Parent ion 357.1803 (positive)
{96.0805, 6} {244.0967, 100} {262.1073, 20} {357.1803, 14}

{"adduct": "[M+H]+", "neutral_mass": "356.1736", "candidate_formulas": "C17H28ClF3O2 (+0.1 ppm), C20H24N2O4 (-1.6 ppm), C20H27ClF2O (+3.3 ppm), C14H29ClN2O6 (+4.5 ppm), C17H25FN2O5 (-4.8 ppm); 28 CHNOPSFCl formulas within 5 ppm", "formula": "C20H24N2O4", "precursor_ion": "C20H25N2O4+", "fragments": "244.0967 C14H14NO3+; 96.0805 C6H10N+", "rdbe": "10", "smiles": "O=C1CCCCCN1C(=O)c1cccc(C(=O)N2CCCCCC2=O)c1", "instrument": "Orbitrap ID-X", "collision_energy": "NCE 15"}
